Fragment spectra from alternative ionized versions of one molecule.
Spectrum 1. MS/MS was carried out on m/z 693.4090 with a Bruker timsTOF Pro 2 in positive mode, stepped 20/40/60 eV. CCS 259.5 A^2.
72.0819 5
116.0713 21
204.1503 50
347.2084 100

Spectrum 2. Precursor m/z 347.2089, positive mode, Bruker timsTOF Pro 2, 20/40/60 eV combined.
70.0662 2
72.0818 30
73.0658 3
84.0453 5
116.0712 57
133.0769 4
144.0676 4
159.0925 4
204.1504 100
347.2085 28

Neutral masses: 346.2009 from 693.4090 as [2M+H]+; 346.2016 from 347.2089 as [M+H]+.
- Candidate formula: C18H26N4O3
- Top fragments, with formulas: from the [M+H]+ precursor, 204.1504 C12H18N3+, 144.0676 C6H10NO3+, 116.0712 C5H10NO2+, 84.0453 C4H6NO+, 72.0818 C4H10N+
- Annotation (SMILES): COC(=O)NC(C)(C)C(=O)Nc1ccc2c(ccn2CCN(C)C)c1
